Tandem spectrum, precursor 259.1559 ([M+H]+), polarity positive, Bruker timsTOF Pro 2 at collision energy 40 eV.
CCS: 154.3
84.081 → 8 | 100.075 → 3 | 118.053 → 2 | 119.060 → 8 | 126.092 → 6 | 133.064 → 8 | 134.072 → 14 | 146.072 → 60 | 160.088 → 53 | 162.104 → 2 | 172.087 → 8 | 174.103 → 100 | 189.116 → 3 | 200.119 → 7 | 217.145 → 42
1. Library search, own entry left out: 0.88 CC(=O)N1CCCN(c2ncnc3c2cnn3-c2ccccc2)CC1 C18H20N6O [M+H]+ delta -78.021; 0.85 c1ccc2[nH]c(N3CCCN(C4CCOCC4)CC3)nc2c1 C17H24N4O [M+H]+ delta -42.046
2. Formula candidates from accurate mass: C14H18N4O (+2.2 ppm), C14H26S2 (+4.0 ppm), C13H23ClN2O (-4.9 ppm); 10 CHNOPSFCl formulas within 10 ppm
3. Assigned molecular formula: C14H18N4O
4. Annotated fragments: 217.145 C12H17N4+, 174.103 C10H12N3+, 172.087 C10H10N3+, 160.088 C9H10N3+, 146.072 C8H8N3+, 134.072 C7H8N3+, 119.060 C7H7N2+, 84.081 C5H10N+
5. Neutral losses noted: C2H2O (ketene) to 217.145
6. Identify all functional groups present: amide, benzene ring, imidazole
7. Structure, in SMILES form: CC(=O)N1CCCN(c2nc3ccccc3[nH]2)CC1
